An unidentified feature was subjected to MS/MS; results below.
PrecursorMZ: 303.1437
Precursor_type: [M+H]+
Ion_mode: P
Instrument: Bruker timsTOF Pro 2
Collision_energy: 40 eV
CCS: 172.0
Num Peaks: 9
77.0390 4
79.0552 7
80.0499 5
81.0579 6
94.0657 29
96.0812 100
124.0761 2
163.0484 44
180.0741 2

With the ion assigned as [M+H]+, the free molecule has mass 303.1437 - 1.0073 = 302.1364.
Taking C13H17F3N4O from the 33 candidates at 10 ppm (+3.2 ppm error, RDBE 6).
Taking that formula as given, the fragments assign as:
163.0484 C6H6F3N2+, loss of C7H12N2O
96.0812 C6H10N+, loss of C7H8F3N3O
94.0657 C6H8N+, loss of C7H10F3N3O
80.0499 C5H6N+, loss of C8H12F3N3O
77.0390 C6H5+, loss of C7H13F3N4O
Identified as C12CCC1(C(=O)NCc1cc(C(F)(F)F)n(C)n1)CNC2 (molecular formula C13H17F3N4O).
